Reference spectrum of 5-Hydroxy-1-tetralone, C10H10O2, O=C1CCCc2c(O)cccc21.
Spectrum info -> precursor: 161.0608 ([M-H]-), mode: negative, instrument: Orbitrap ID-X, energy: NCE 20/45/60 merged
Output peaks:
115.055 3
118.042 4
119.050 4
133.066 5
145.029 6
146.037 24
159.045 5
161.061 100
